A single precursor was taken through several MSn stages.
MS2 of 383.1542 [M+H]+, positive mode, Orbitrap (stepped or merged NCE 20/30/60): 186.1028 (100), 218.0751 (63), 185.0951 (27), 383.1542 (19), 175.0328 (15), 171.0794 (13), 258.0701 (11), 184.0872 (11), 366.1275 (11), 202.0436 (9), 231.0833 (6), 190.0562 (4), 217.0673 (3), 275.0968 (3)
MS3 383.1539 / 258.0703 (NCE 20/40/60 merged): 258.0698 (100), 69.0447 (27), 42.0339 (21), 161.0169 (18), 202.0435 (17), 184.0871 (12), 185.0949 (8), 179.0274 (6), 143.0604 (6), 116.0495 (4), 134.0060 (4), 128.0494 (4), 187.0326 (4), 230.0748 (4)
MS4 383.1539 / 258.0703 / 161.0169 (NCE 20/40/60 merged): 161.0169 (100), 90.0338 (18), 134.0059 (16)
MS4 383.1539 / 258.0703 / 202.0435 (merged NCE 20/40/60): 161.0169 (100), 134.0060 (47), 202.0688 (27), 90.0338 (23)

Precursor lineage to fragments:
C20H23N4O2S+, minus C7H11NO gives C13H12N3OS+, minus C3H4O gives C10H8N3S+
Molecular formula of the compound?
C20H22N4O2S
What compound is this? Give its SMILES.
CCc1ccccc1-n1c(COc2ccccc2C)nnc1SCC(N)=O
Title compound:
A2ti-1
